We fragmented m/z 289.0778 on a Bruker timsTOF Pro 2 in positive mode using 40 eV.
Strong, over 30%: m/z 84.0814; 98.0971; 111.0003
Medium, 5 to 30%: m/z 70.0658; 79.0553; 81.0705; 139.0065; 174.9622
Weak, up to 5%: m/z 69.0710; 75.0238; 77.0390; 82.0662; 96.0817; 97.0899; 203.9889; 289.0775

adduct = [M+H]+
neutral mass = 288.0699
precursor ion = C12H18ClN2O2S+
fragments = 174.9622 C6H4ClO2S+, 111.0003 C6H4Cl+, 98.0971 C6H12N+, 84.0814 C5H10N+, 81.0705 C6H9+
diagnostic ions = 84.0814 = tetrahydropyridinium (piperidine type), 77.0390 = phenyl
formula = C12H17ClN2O2S
rdbe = 5
groups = secondary amine, sulfonamide, benzene ring, piperidine, aryl chloride
smiles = c1cccc(S(=O)(=O)NCC2CCCCN2)c1Cl
name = 2-chloro-N-[(piperidin-2-yl)methyl]benzene-1-sulfonamide
